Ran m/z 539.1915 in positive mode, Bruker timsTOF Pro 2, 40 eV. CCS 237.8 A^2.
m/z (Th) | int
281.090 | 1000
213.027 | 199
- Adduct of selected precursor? [2M+Na]+
- Exact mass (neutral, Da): 258.1004
- Which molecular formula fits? C14H14N2O3
- Give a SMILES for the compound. O=C(OCC1CCC1)c1cnc2ccccn2c1=O
